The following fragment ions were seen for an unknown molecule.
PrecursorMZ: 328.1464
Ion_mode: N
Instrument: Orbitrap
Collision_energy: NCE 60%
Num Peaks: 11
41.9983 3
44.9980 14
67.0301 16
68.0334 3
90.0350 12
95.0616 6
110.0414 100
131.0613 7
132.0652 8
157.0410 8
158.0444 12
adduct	[M-H]-
formula	C18H20FN3O2
smiles	COc1ccccc1N1CCC(NC(=O)Nc2cccc(F)c2)C1
